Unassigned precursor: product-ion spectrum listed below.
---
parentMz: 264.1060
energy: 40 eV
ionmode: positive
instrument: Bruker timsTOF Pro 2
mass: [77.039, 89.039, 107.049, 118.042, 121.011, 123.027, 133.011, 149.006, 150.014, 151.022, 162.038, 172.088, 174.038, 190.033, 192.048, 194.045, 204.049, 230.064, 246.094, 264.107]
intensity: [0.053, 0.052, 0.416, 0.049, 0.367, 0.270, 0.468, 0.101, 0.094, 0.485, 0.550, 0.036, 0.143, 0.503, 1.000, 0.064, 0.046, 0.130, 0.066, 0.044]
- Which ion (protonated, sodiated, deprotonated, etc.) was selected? [M+H]+
- Give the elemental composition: C14H17NO2S
- Detected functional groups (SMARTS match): alcohol, benzene ring, thiazole
- Annotated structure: c1(-c2csc(C)n2)ccc(OCC(C)(C)O)cc1
- Compound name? 2-methyl-1-[4-(2-methyl-1,3-thiazol-4-yl)phenoxy]propan-2-ol
